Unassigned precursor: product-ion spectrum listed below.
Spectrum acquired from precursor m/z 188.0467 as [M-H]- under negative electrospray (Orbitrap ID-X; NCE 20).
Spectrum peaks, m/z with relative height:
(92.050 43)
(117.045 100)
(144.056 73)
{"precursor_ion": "C9H6N3O2-", "neutral_losses": "CO2 (carbon dioxide) to 144.056", "formula": "C9H7N3O2", "groups": "carboxylic acid; benzene ring", "smiles": "c1(C(=O)O)cnn(-c2ccccc2)n1"}
